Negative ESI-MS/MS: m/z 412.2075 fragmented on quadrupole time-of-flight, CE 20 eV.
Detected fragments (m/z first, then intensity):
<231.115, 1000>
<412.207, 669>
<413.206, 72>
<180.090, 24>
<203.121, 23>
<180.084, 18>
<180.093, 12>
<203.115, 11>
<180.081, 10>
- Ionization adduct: [M-H]-
- Give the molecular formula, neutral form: C23H31N3O2S
- Moieties: amide, tertiary amine, benzene ring, piperidine, thiophene
- Please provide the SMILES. C1CCN(Cc2ccc(C(=O)NCc3cccc(C(=O)NC(C)CC)c3)s2)CC1
- Name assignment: N-({3-[(butan-2-yl)carbamoyl]phenyl}methyl)-5-[(piperidin-1-yl)methyl]thiophene-2-carboxamide
